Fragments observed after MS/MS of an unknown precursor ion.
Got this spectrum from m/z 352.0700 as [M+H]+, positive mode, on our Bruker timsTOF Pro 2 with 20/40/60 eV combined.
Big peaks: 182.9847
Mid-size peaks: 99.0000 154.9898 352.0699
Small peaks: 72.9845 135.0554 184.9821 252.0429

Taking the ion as [M+H]+, the neutral mass is 352.0700 - 1.0073 = 351.0627 Da.
113 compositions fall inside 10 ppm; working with C15H14ClN3O5 (+1.5 ppm; RDBE 10).
Fragments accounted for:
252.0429 C12H11ClNO3+, loss of C3H4N2O2
182.9847 C8H4ClO3+, loss of C7H11N3O2
154.9898 C7H4ClO2+, loss of C8H11N3O3
99.0000 C5H4Cl+, loss of C10H11N3O5
Each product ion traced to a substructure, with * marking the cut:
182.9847 *C(=O)c1cc(Cl)c2c(c1)OCO2
154.9898 *c1cc(Cl)c2c(c1)OCO2
Pretty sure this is O1CC(NC(=O)c2cc(Cl)c3c(c2)OCO3)C(Oc2cn[nH]c2)C1 - formula checks out as C15H14ClN3O5.
Remember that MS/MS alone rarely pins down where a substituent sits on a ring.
